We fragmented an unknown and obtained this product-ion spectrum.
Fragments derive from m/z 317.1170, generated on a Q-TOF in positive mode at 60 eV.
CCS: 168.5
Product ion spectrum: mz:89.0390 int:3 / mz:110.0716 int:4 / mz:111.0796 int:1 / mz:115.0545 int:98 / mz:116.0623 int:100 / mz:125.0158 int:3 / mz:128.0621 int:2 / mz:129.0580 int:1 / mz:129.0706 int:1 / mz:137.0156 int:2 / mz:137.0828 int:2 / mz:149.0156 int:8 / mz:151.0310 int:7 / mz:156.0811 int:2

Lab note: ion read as [M+H]+, so M = 317.1170 - 1.0073 = 316.1097 Da.
61 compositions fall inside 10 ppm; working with C16H17ClN4O (+2.0 ppm; RDBE 10).
Explained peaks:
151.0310 C9H8Cl+, loss of C7H10N4O
149.0156 C9H6Cl+, loss of C7H12N4O
116.0623 C9H8+, loss of C7H10ClN4O
115.0545 C9H7+, loss of C7H11ClN4O
110.0716 C5H8N3+, loss of C11H10ClNO
89.0390 C7H5+, loss of C9H13ClN4O
Proposed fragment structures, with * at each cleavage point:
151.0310 *C1(c2ccc(Cl)cc2)CC1
149.0156 *C1(c2ccc(Cl)cc2)CC1
116.0623 *c1ccc(C2(*)CC2)cc1
115.0545 *c1ccc(C2(*)CC2)cc1
Best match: c1cc(Cl)ccc1C1(C(=O)N2CCn3c(C)nnc3C2)CC1 [C16H17ClN4O]
